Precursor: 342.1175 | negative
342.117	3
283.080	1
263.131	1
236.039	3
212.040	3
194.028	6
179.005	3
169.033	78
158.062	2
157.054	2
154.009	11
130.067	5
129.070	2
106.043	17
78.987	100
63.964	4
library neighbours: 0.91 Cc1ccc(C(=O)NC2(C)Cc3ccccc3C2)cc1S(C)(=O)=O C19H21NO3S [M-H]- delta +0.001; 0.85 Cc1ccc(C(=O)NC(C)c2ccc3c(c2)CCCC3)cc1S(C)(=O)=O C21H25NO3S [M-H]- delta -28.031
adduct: [M-H]-
formula: C19H21NO3S
groups: amide; sulfone; benzene ring
smiles: c12ccccc1CC(C)(NC(=O)c1cc(S(C)(=O)=O)ccc1C)C2
instrument: Bruker timsTOF Pro 2
collision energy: 40 eV
ccs: 188.5
